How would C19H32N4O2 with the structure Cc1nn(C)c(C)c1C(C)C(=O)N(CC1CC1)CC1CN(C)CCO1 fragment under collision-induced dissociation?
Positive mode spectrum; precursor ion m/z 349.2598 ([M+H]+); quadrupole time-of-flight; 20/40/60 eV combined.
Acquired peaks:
strong (>30%): 137.1078 [C8H13N2+] 349.2606 [C19H33N4O2+]
medium (5-30%): 185.1655 [C10H21N2O+] 295.2135 [C15H27N4O2+]
weak (<5%): 114.0920 [C6H12NO+] 122.0846 [C7H10N2+]
